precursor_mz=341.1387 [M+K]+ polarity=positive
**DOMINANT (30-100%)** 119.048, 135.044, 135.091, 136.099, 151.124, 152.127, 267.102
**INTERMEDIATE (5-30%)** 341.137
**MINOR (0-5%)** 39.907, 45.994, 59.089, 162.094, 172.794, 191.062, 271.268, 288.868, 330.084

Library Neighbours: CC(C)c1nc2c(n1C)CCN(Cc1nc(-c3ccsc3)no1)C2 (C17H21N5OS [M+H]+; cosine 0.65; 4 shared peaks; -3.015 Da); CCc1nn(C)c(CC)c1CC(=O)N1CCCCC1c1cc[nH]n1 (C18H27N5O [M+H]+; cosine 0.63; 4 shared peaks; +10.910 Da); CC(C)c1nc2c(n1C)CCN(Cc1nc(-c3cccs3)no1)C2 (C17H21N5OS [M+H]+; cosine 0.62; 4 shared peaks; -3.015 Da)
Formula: C16H22N4O2
Precursor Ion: C16H22KN4O2+
Fragments: 267.102 C13H16KN4+; 151.124 C9H15N2+; 136.099 C8H12N2+; 135.091 C8H11N2+; 135.044 C8H7O2+
Groups: amide; tertiary amine; piperidine; furan; imidazole
Smiles: CN1CCCC(CNC(=O)c2ccoc2)C1c1cncn1C
Name: N-{[(2R,3S)-1-methyl-2-(1-methyl-1H-imidazol-5-yl)piperidin-3-yl]methyl}furan-3-carboxamide
Instrument: Bruker timsTOF Pro 2
Collision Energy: 20/40/60 eV combined
